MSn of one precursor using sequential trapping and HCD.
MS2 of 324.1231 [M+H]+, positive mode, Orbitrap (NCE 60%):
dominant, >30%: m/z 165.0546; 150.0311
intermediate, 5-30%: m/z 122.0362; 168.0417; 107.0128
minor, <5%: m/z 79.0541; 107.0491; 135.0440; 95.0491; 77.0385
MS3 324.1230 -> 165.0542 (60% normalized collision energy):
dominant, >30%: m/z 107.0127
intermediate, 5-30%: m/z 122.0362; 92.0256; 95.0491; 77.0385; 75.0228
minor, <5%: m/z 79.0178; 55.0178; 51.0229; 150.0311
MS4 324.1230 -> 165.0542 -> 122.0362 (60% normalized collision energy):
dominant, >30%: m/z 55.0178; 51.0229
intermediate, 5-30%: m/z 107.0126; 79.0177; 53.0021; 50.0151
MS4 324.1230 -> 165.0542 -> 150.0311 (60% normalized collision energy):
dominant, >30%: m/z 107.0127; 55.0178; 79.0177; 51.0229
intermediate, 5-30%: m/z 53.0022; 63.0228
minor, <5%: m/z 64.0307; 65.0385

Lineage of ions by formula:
C19H18NO4+ -(C10H9NO)-> C9H9O3+ -(C2H3O)-> C7H6O2+
C19H18NO4+ -(C10H9NO)-> C9H9O3+ -(CH3)-> C8H6O3+
Top-ranked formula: C19H17NO4. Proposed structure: COc1cccc(OC)c1C(=O)Oc1cccc2ccc(C)nc12. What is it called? GNF-Pf-1456.
